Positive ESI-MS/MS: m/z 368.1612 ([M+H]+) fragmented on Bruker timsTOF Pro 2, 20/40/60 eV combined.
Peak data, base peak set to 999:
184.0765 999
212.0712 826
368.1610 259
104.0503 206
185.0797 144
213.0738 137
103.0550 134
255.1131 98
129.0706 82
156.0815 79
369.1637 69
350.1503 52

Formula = C20H21N3O4
Smiles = CC(C)N1C(=O)CC(NC(=O)c2nc(-c3ccccc3)oc2C2CC2)C1=O
